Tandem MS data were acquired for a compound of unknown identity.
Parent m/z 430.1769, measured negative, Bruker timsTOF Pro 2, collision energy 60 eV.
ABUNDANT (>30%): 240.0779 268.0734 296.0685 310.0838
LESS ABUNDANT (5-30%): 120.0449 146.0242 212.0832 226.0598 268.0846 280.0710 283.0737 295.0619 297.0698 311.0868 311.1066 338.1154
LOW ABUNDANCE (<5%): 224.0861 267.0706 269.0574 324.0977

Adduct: [M-H]-
Neutral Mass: 431.1845
Neutral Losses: C7H8 (toluene) to 338.1154
Formula: C25H25N3O4
Groups: methoxy, tertiary amine, benzene ring, pyrimidine
Smiles: COc1cc(C=Cc2nc3c(c(=O)[nH]2)CN(Cc2ccccc2)CC3)cc2c1OCCO2
